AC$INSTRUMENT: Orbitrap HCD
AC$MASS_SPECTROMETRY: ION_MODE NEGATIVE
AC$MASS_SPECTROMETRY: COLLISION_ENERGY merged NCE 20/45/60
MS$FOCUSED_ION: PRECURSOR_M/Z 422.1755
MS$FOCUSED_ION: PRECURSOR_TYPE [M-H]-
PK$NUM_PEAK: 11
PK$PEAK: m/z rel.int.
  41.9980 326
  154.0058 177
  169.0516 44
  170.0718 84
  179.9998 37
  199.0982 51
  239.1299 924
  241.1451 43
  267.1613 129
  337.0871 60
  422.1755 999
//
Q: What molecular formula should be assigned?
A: C23H26ClN5O
Q: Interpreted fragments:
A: 267.1613 C16H19N4-; 241.1451 C14H17N4-; 239.1299 C14H15N4-; 199.0982 C11H11N4-; 170.0718 C10H8N3-; 169.0516 C9H5N4-; 154.0058 C7H5ClNO-; 41.9980 CNO-
Q: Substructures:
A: amide, benzene ring, pyridine, piperidine, aryl chloride
Q: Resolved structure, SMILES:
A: O=C(c1ccccc1Cl)N1CCC2(CC1)Nc1cccnc1N=C2NC1CCCC1
Q: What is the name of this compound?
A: 1-(2-CHLOROBENZOYL)-N-CYCLOPENTYL-1'H-SPIRO[PIPERIDINE-4,2'-PYRIDO[2,3-B]PYRAZIN]-3'-AMINE
